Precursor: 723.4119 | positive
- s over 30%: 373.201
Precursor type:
[2M+Na]+
Give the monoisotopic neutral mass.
350.2107
Determine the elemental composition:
C21H26N4O
Which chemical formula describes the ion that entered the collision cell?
C42H52N8NaO2+
Fragment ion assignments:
373.201 C21H26N4NaO+
Hydrogen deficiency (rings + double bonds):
11
Instrument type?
Bruker timsTOF Pro 2
CE:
20/40/60 eV combined
CCS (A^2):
271.0
